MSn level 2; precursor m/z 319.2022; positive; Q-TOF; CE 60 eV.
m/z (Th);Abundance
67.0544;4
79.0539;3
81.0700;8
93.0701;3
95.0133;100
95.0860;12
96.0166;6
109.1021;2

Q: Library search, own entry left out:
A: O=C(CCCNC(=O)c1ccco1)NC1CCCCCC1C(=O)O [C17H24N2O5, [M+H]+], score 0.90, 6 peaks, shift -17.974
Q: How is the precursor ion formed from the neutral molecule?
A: [M+H-H2O]+
Q: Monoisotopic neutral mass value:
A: 336.2049
Q: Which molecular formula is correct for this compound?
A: C18H28N2O4
Q: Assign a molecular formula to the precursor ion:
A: C18H27N2O3+
Q: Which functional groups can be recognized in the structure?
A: amide, alcohol, furan
Q: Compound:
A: N-[(4-tert-butyl-1-hydroxycyclohexyl)methyl]-2-[(furan-3-yl)formamido]acetamide
Q: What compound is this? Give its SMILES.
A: CC(C)(C)C1CCC(O)(CNC(=O)CNC(=O)c2ccoc2)CC1
